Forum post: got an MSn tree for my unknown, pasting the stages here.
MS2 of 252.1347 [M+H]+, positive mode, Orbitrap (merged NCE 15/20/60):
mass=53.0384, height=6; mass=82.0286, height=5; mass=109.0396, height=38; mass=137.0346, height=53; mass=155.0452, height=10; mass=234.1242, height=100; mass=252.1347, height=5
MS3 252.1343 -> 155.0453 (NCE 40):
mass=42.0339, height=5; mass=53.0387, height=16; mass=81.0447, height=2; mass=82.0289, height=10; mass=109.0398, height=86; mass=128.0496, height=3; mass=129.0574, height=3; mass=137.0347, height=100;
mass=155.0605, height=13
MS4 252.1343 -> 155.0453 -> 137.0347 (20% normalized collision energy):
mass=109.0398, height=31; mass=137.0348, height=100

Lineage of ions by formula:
C12H18N3O3+ -(C6H11N)-> C6H7N2O3+ -(H2O)-> C6H5N2O2+
{"formula": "C12H17N3O3", "smiles": "CC1CCN(C(=O)c2c(C(=O)O)cnn2C)CC1"}
